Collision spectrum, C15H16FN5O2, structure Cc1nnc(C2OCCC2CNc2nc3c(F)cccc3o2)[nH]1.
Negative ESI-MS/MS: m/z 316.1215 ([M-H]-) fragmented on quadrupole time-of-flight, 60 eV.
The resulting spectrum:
mass	108.0575	122.0733	151.0314
RA	10	13	100
ann	-	-	C7H4FN2O-
CCS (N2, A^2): 186.1
